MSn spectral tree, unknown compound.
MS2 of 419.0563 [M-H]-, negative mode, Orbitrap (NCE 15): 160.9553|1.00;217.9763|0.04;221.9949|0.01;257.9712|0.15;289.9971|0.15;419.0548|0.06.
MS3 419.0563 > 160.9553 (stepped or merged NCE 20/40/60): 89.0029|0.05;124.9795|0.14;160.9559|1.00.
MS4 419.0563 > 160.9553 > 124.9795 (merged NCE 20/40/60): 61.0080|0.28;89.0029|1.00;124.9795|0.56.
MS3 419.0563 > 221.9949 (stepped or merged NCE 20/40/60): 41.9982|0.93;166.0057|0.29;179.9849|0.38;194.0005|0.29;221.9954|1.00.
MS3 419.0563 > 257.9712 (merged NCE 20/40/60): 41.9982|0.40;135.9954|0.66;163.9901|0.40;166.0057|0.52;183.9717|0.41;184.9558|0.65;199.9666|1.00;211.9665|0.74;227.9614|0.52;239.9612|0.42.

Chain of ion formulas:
C20H17Cl2N2O4- -(C10H12ClNO)-> C10H5ClNO3-
C20H17Cl2N2O4- -(C10H11NO)-> C10H6Cl2NO3-
Question: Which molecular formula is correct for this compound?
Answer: C20H18Cl2N2O4
Question: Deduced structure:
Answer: COC(=O)C(Cc1c[nH]c2ccccc12)NC(=O)COc1ccc(Cl)cc1Cl
